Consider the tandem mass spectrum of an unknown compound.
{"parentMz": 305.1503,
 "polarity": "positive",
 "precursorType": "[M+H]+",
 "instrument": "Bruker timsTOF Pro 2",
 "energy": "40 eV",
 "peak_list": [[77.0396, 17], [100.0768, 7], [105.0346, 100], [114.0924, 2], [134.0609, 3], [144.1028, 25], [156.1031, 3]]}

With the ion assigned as [M+H]+, the free molecule has mass 305.1503 - 1.0073 = 304.1430.
Searched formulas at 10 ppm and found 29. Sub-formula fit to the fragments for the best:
C9H20N8O2S +0.1 ppm, 100%
C16H20N2O4 +2.4 ppm, 100%
C10H21N6O3P +5.7 ppm, 100%
C14H17FN6O -5.8 ppm, 100%
C9H17FN8O3 +7.4 ppm, 100%
Tied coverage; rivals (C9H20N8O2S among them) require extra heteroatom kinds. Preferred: C16H20N2O4, +2.4 ppm, RDBE 8.
What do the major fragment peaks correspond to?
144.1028 C7H14NO2+, loss of C9H7NO2
105.0346 C7H5O+, loss of C9H16N2O3; benzoyl
100.0768 C5H10NO+, loss of C11H11NO3; methylene-morpholinium
77.0396 C6H5+, loss of C10H16N2O4; phenyl
Best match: O=C(NCC(=O)N1CCOC2COCCC21)c1ccccc1 [C16H20N2O4]
